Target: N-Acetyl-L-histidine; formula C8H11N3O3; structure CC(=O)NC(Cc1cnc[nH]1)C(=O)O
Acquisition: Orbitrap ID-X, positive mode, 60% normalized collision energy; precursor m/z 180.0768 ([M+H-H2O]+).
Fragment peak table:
110.071|0.981 97.007|0.154 93.045|0.596 89.998|0.239 83.060|1.000 56.049|0.222 43.018|0.160
